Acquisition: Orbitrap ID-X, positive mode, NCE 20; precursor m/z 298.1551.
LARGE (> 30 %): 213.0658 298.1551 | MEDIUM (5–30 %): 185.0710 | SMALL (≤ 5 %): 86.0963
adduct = [M+H]+
candidate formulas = C8H21FN7O2P (0.0 ppm), C17H19N3O2 (+0.3 ppm), C10H19N9S (-2.0 ppm), C14H20FN3O3 (-3.5 ppm); 11 CHNOPSFCl formulas within 5 ppm
formula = C17H19N3O2
fragments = 213.0658 C12H9N2O2+, 185.0710 C11H9N2O+, 86.0963 C5H12N+
smiles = CN(CC1CC1)C(=O)Cn1ccc(-c2ccccc2)nc1=O
